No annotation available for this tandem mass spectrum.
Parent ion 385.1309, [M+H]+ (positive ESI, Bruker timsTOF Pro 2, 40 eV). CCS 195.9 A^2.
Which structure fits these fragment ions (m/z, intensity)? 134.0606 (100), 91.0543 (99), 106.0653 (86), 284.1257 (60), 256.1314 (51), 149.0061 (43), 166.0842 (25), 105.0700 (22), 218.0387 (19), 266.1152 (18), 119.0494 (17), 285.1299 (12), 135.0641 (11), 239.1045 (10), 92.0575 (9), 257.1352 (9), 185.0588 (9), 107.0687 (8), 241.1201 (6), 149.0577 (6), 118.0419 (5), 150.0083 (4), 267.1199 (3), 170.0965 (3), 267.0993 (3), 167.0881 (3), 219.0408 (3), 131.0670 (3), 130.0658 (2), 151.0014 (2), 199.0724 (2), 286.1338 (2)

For [M+H]+ the neutral molecule weighs 385.1309 - 1.0073 = 384.1236.
Formula: C17H19F3N4OS, +1.2 ppm, RDBE 9 (one of 135 candidates at 10 ppm).
Peak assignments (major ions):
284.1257 C15H17F3NO+, loss of C2H3N3S
256.1314 C14H17F3N+, loss of C3H3N3OS
166.0842 C7H11F3N+, loss of C10H9N3OS
149.0061 C8H5OS+, loss of C9H15F3N4
134.0606 C8H8NO+, loss of C9H12F3N3S
106.0653 C7H8N+, loss of C10H12F3N3OS
91.0543 C7H7+, loss of C10H13F3N4OS; benzyl/tropylium
Bond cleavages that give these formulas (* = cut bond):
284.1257 *Cc1ccc(C(=O)NC2CCCC(C(F)(F)F)C2)cc1
166.0842 *NC1CCCC(C(F)(F)F)C1
149.0061 *SCc1ccc(C(*)=O)cc1
134.0606 *Cc1ccc(C(=O)N*)cc1
Correct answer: O=C(NC1CCCC(C(F)(F)F)C1)c1ccc(CSc2nnc[nH]2)cc1 with formula C17H19F3N4OS
Isomers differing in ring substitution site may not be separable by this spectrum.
